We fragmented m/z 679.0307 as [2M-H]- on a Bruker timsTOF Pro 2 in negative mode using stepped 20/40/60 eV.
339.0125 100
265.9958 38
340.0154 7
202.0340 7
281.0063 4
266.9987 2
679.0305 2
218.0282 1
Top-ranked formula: C13H12N2O5S2. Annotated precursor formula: C26H23N4O10S4-. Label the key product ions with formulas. 281.0063 C11H9N2O3S2-, 265.9958 C11H8NO3S2-, 202.0340 C11H8NOS-. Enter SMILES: O=C(O)CNS(=O)(=O)c1cccc(NC(=O)c2ccsc2)c1. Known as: 2-[3-(thiophene-3-amido)benzenesulfonamido]acetic acid.
